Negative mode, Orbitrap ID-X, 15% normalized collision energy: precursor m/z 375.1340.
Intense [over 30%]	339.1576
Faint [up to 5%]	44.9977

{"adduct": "[M+Cl]-", "neutral_mass": "340.1648", "candidate_formulas": "C9H21F5N6O2 (0.0 ppm), C17H20N6O2 (-0.5 ppm), C14H26F2N2O3S (+4.1 ppm), C22H25FS (-4.4 ppm); 24 CHNOPSFCl formulas within 5 ppm", "formula": "C17H20N6O2", "fragments": "339.1576 C17H19N6O2-", "groups": "amide, benzene ring, pyrazole", "smiles": "CCN(CCNC(=O)c1ccn[nH]1)C(=O)c1cc(C)cc2cn[nH]c12"}
